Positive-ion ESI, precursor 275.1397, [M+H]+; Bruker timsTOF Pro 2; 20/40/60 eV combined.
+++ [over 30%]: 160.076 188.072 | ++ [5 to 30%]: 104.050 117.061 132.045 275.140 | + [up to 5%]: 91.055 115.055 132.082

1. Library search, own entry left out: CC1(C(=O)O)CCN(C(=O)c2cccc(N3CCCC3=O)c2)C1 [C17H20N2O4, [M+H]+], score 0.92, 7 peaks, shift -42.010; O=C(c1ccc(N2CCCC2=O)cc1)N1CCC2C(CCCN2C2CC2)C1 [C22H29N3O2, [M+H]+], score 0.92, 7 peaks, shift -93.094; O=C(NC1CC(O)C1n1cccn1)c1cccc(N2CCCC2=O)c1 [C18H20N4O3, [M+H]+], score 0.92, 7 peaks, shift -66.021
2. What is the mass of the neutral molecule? 274.1317
3. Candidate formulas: C15H18N2O3 (+2.5 ppm), C13H20F2N2S (+3.3 ppm), C13H23O4P (-3.5 ppm); 19 CHNOPSFCl formulas within 10 ppm
4. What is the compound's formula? C15H18N2O3
5. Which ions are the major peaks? 188.072 C11H10NO2+, 160.076 C10H10NO+, 132.082 C9H10N+, 132.045 C8H6NO+, 115.055 C9H7+, 104.050 C7H6N+
6. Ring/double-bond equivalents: 8
7. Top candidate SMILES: c1(C(=O)N2CCOCC2)cccc(N2CCCC2=O)c1
